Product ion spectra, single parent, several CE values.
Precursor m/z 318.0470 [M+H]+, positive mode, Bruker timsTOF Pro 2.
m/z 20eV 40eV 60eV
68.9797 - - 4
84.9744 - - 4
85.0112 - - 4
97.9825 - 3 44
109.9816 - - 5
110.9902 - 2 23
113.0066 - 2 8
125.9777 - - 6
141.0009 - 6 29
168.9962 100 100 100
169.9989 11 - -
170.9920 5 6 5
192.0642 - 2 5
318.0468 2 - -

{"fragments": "168.9962 C7H5O3S+; 141.0009 C6H5O2S+; 110.9902 C5H3OS+; 97.9825 C4H2OS+", "formula": "C12H15NO5S2", "smiles": "COC(=O)c1ccc(C(=O)N(C)C2CCS(=O)(=O)C2)s1"}
